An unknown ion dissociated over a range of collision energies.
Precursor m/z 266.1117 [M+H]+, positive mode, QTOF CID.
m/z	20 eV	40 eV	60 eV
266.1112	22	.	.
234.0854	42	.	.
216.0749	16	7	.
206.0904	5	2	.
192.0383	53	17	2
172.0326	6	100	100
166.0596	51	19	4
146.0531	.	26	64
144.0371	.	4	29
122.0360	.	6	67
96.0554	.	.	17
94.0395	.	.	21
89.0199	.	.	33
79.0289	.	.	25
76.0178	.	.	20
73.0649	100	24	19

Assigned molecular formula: C10H14F3N3O2
Assigned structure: CCC(OC)C(=O)Nc1[nH]nc(C(F)(F)F)c1C
